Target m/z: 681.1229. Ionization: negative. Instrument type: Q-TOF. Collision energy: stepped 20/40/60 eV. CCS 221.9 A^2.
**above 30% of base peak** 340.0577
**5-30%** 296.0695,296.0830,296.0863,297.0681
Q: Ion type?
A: [2M-H]-
Q: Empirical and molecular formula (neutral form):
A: C11H14F3N3O4S
Q: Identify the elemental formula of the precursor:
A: C22H27F6N6O8S2-
